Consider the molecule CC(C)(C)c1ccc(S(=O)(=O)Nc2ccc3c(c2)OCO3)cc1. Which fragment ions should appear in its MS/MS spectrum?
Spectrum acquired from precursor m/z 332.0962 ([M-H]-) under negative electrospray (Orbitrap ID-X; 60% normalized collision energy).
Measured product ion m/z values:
- big peaks [>30%]: 197.0632
- mid-size peaks [5-30%]: 304.0998,288.0692,240.1380,149.0964,108.0450,107.0369,63.9618
